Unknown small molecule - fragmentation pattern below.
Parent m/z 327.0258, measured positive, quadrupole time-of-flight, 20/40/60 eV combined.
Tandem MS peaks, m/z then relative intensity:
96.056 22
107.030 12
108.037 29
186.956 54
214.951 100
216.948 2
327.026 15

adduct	[M+H]+
formula	C12H12BrFN4O
smiles	Cc1c(Br)cc(F)cc1C(=O)NC(C)c1nc[nH]n1
